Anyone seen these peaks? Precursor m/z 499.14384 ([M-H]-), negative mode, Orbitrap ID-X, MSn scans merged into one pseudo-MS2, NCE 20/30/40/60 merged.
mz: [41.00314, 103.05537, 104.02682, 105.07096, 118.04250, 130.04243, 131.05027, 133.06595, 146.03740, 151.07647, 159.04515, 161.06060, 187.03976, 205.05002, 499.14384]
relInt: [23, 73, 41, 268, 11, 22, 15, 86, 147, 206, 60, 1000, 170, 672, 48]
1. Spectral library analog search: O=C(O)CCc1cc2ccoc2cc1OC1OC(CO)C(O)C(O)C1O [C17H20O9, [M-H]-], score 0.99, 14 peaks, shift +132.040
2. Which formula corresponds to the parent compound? C22H28O13
3. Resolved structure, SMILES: O=C(O)CCc1cc2ccoc2cc1OC1OC(COC2OCC(O)(CO)C2O)C(O)C(O)C1O
